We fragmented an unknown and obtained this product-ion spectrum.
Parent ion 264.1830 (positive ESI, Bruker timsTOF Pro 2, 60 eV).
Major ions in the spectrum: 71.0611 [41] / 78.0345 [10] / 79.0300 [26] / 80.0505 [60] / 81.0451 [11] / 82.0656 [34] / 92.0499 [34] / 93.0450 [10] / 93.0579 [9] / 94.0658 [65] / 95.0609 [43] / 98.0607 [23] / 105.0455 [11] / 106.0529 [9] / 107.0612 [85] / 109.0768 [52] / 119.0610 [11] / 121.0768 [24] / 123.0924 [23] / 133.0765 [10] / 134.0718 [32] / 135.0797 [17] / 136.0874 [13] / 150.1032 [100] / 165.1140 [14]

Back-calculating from [M+H]+, 264.1830 - 1.0073 yields a neutral mass of 263.1757 Da.
Exam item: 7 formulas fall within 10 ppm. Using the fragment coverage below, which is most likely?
C10H22FN5O2 -0.1 ppm, 15%
C11H26N3O2P -2.1 ppm, 15%
C13H21N5O +4.2 ppm, 100%
C10H25N5OS -8.6 ppm, 13%
C13H21N5O (+4.2 ppm, RDBE 6) gives the best fit to the product ions.
The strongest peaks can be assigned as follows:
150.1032 C8H12N3+, loss of C5H10N2O
134.0718 C7H8N3+, loss of C6H14N2O
109.0768 C6H9N2+, loss of C7H13N3O
107.0612 C6H7N2+, loss of C7H15N3O
95.0609 C5H7N2+, loss of C8H15N3O
92.0499 C6H6N+, loss of C7H16N4O
82.0656 C5H8N+, loss of C8H14N4O
80.0505 C5H6N+, loss of C8H16N4O
71.0611 C3H7N2+, loss of C10H15N3O
Rough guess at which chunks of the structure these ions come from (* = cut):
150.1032 *Cc1cc(C)nc(N(C)C)n1
134.0718 *c1cc(C)nc(N(C)C)n1
109.0768 *Cc1cc(C)nc(*)n1
107.0612 *Cc1cc(C)nc(*)n1
Record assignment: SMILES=Cc1cc(CNC(=O)N2CCCC2)nc(N(C)C)n1; formula=C13H21N5O
